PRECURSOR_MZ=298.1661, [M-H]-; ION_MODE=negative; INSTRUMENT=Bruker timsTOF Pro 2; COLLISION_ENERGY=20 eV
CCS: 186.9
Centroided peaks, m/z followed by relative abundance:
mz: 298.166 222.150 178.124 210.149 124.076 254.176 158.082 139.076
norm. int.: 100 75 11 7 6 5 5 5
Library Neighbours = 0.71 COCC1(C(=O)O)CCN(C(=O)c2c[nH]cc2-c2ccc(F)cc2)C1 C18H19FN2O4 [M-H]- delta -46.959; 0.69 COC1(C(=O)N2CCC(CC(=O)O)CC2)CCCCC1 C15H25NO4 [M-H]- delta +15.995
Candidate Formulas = C15H25NO5 (+0.3 ppm), C8H25N7O3S (-1.9 ppm), C12H26FNO6 (-3.5 ppm), C8H23ClFN9 (-5.1 ppm), C13H24F3NO3 (+8.5 ppm); 17 CHNOPSFCl formulas within 10 ppm
Formula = C15H25NO5
Smiles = COCC1(C(=O)O)CCN(C(=O)CCC2CCC(C)O2)C1
